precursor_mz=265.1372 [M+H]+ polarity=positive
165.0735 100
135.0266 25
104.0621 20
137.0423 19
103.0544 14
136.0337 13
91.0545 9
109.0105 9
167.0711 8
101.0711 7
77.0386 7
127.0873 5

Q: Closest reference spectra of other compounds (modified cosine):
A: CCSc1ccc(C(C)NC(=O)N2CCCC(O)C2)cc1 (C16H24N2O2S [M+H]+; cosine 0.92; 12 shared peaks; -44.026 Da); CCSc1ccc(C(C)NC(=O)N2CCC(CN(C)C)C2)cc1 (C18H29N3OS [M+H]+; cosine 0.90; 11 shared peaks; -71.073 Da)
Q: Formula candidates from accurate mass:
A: C14H20N2OS (+1.1 ppm), C13H22ClFO2 (+2.6 ppm), C6H16F4N6O (-8.5 ppm), C14H17FN2O2 (+9.5 ppm); 16 CHNOPSFCl formulas within 10 ppm
Q: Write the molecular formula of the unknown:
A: C14H20N2OS
Q: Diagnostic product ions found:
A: 91.0545 = benzyl/tropylium, 77.0386 = phenyl
Q: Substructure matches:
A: urea, thioether, benzene ring
Q: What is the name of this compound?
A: N-{1-[4-(ethylsulfanyl)phenyl]ethyl}azetidine-1-carboxamide
Q: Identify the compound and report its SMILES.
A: CCSc1ccc(C(C)NC(=O)N2CCC2)cc1
Q: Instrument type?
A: Bruker timsTOF Pro 2
Q: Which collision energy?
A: stepped 20/40/60 eV
Q: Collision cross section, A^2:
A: 166.1
